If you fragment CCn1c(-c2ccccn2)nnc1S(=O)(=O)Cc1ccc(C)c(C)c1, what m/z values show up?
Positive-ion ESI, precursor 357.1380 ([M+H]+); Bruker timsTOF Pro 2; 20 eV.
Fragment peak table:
S (over 30%): 293.1771,119.0863 [C9H11+]. M (5 to 30%): 265.1462,175.0987 [C9H11N4+]. W (up to 5%): 357.1388 [C18H21N4O2S+],133.0768.
